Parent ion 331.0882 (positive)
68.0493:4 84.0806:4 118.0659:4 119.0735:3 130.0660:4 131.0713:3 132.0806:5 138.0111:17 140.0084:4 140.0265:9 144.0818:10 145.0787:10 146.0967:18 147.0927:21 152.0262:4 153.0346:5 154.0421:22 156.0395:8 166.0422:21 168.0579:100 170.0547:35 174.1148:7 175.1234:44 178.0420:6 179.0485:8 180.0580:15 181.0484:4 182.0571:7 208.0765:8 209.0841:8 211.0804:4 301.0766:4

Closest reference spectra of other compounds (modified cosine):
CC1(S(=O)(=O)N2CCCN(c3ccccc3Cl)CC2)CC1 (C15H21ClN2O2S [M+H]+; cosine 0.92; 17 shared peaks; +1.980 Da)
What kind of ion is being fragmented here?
[M+H]+
Formula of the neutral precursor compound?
C14H19ClN2O3S
Write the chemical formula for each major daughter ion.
175.1234 C11H15N2+; 168.0579 C9H11ClN+; 154.0421 C8H9ClN+
Best-matching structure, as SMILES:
O=S(=O)(C1COC1)N1CCCN(c2ccccc2Cl)CC1
Instrument:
Bruker timsTOF Pro 2
CE:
40 eV
CCS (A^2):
167.6
